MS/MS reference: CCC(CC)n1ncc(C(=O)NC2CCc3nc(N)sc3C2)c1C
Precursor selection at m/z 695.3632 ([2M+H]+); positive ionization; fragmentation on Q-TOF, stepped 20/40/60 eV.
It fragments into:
mass <- c(153.0462, 170.0755, 179.1179, 348.1845)
ab <- c(5, 5, 63, 100)
ion <- c(NA, "C7H12N3S+", "C10H15N2O+", "C17H26N5OS+")
Ion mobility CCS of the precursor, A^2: 279.6
